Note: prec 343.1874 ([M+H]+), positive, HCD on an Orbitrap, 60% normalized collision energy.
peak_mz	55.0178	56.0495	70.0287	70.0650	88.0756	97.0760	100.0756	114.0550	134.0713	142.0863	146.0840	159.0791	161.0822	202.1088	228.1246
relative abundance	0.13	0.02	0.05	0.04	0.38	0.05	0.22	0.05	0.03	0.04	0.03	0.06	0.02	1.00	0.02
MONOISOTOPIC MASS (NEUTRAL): 342.1804
Which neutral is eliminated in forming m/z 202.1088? C7H11NO2
Formula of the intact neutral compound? C17H22N6O2
Report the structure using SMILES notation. C1(C(=O)N2CCOCC2)CN(c2cc(-n3nc(C)cc3C)ncn2)C1
